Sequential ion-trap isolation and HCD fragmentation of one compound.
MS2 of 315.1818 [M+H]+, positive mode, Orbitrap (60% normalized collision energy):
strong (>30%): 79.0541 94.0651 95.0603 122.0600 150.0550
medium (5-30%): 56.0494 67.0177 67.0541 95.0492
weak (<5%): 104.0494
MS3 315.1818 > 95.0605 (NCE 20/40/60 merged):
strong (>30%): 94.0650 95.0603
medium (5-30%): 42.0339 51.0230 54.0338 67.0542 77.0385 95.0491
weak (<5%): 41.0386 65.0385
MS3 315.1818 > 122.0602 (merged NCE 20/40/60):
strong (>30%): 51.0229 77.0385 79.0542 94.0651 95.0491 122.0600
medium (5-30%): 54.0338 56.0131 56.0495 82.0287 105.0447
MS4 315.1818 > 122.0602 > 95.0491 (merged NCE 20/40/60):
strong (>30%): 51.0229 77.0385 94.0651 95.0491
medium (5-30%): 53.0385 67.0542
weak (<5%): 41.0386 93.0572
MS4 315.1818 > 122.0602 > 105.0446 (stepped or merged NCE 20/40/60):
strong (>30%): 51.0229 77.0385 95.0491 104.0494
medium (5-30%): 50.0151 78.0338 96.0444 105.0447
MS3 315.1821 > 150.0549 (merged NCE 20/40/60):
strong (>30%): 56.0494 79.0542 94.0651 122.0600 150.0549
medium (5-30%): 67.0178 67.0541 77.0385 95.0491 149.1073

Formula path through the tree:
C17H23N4O2+ -(C12H16N2O2)-> C5H7N2+
C17H23N4O2+ -(C10H15N3O)-> C7H8NO+ -(CHN)-> C6H7O+
C17H23N4O2+ -(C9H15N3)-> C8H8NO2+
- Formula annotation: C17H22N4O2
- Putative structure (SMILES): CCc1cc(C(=O)N2CCC(Cc3cnn(C)c3)C2)cc(=O)[nH]1
